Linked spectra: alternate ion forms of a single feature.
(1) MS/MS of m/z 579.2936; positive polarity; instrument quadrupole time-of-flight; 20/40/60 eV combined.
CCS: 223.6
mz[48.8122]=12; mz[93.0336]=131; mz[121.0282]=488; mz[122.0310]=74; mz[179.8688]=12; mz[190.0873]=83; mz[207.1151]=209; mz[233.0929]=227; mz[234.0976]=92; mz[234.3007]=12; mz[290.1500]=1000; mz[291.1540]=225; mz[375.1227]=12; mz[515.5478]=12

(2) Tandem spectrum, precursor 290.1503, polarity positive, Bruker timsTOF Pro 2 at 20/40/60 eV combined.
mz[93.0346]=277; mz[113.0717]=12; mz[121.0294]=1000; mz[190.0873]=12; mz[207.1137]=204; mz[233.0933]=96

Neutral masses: 289.1432 from 579.2936 as [2M+H]+; 289.1430 from 290.1503 as [M+H]+.
Which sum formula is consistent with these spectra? C15H19N3O3. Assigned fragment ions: from the [2M+H]+ precursor, 290.1500 C15H20N3O3+, 233.0929 C12H13N2O3+, 190.0873 C11H12NO2+, 121.0282 C7H5O2+, 93.0336 C6H5O+. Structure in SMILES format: c1ccc(C(=O)N2CCN(C(=O)NC3CC3)CC2)cc1O.
